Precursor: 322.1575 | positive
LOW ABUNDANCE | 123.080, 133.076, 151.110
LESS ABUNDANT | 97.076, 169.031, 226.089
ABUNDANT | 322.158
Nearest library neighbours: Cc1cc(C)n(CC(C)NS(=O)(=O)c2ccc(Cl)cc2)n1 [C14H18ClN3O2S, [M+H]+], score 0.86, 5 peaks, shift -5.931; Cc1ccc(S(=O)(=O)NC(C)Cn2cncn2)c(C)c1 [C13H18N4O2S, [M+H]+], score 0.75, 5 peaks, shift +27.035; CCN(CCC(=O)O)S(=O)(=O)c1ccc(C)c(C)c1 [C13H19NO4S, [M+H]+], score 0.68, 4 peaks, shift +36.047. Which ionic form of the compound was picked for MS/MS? [M+H]+. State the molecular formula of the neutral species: C16H23N3O2S. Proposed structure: N(CC(C)n1nc(C)cc1C)S(=O)(=O)c1ccc(C)c(C)c1. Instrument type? Orbitrap ID-X. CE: 20% (normalized).
